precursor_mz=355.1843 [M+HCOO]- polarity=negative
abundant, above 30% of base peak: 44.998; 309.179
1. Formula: C17H24F2N2O
2. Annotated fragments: 309.179 C17H23F2N2O-
3. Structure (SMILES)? CC(NC(=O)C(N)CC1CCCCC1)c1ccc(F)c(F)c1
4. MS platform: Orbitrap ID-X
5. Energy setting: 20% (normalized)
